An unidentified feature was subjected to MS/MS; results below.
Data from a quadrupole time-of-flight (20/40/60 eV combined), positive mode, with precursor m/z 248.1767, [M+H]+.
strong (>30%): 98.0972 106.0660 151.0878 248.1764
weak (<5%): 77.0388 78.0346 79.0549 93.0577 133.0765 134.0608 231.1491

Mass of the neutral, [M+H]+ basis: 248.1767 - 1.0073 = 247.1694 Da
Tolerance 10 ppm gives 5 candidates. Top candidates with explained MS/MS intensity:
C11H22FN3O2 -0.7 ppm, 65%
C12H26NO2P -2.8 ppm, 65%
C14H21N3O +3.9 ppm, 100%
Given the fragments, C14H21N3O is the most plausible formula (+3.9 ppm; RDBE 6).
Breaking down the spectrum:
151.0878 C8H11N2O+, loss of C6H11N
133.0765 C8H9N2+, loss of C6H13NO
106.0660 C7H8N+, loss of C7H14N2O
98.0972 C6H12N+, loss of C8H10N2O
93.0577 C6H7N+, loss of C8H15N2O
Which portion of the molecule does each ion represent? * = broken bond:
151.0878 *NC(=O)CCc1ccncc1
106.0660 *CCc1ccncc1
98.0972 *C1(C)CCNCC1
93.0577 *Cc1ccncc1
Our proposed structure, CC1(NC(=O)CCc2ccncc2)CCNCC1, matches the formula C14H21N3O.
